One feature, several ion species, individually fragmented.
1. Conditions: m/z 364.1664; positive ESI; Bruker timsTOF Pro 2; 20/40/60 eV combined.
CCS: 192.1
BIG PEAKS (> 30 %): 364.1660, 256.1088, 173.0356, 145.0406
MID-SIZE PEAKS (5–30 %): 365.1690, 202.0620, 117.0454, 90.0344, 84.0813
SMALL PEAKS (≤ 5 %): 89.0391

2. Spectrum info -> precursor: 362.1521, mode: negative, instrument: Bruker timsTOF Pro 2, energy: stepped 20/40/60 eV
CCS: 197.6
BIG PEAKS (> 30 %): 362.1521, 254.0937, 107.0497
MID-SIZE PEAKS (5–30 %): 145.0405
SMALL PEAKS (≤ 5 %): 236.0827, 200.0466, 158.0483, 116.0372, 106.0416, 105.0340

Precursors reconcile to 363.1591 from 364.1664 as [M+H]+; 363.1594 from 362.1521 as [M-H]-.
FORMULA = C21H21N3O3
FRAGMENTS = from the [M+H]+ precursor, 256.1088 C14H14N3O2+, 202.0620 C10H8N3O2+, 173.0356 C9H5N2O2+, 145.0406 C8H5N2O+, 90.0344 C6H4N+
SMILES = Cc1ccc(OC2CCN(C(=O)c3n[nH]c4ccccc4c3=O)CC2)cc1
